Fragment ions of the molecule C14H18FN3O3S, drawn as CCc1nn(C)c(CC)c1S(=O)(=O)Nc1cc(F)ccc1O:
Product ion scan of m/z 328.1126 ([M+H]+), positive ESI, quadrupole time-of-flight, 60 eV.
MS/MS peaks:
70.066:2 83.061:3 96.067:3 96.081:2 98.041:4 108.068:7 109.077:14 111.093:8 121.076:4 122.084:37 123.092:12 126.034:3 127.042:5 137.108:100 139.123:2
CCS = 170.4
